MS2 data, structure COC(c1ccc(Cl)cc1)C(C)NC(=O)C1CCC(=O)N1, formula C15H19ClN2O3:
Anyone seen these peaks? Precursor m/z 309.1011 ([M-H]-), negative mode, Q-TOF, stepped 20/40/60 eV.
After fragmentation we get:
Tall (>30%): m/z 127.052	153.067	277.075	309.102
Medium (5-30%): m/z 109.041	140.003	206.038
Short (<5%): m/z 82.031	167.028	236.048
CCS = 174.2
